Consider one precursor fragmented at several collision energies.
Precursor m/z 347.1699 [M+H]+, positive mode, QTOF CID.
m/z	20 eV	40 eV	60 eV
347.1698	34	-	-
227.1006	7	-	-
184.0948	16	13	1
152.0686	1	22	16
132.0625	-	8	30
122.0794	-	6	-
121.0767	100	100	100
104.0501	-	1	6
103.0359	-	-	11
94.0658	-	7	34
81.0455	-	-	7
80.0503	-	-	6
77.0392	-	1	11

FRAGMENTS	184.0948 C7H13F3NO+, 152.0686 C6H9F3N+, 132.0625 C6H8F2N+, 103.0359 C5H5F2+
FORMULA	C15H21F3N4O2
SMILES	C1(NC(=O)N2CCC(OC)(C(F)(F)F)CC2)CCCc2cn[nH]c21
NAME	4-methoxy-N-(4,5,6,7-tetrahydro-1H-indazol-7-yl)-4-(trifluoromethyl)piperidine-1-carboxamide
